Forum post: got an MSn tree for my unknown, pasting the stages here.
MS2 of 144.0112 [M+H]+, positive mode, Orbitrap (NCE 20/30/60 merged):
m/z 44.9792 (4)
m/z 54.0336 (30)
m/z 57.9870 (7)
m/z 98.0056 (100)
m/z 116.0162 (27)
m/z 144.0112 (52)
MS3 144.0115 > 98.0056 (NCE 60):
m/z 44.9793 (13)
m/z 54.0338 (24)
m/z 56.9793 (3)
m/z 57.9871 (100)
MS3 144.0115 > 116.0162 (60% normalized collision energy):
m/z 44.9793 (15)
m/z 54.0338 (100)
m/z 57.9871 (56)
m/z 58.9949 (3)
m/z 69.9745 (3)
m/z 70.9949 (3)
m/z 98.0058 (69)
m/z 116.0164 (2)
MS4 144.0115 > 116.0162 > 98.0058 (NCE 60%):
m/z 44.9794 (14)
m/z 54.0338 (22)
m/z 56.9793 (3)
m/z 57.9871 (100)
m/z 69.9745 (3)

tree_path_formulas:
C5H6NO2S+ -(CH2O2)-> C4H4NS+
C5H6NO2S+ -(CO)-> C4H6NOS+ -(H2O)-> C4H4NS+
Empirical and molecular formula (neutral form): C5H5NO2S
Predicted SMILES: C(C(=O)O)c1nccs1
